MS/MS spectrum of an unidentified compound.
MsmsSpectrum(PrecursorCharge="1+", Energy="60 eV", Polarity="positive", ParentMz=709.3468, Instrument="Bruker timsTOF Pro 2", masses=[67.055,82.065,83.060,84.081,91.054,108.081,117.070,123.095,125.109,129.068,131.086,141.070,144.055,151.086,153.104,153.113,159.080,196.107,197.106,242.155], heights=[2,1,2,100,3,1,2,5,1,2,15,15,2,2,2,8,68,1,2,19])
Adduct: [2M+H]+
Formula: C19H22N4O3
Smiles: Cc1cccc(C2CC2C(=O)N2CCCC(n3cc(C(=O)O)nn3)C2)c1
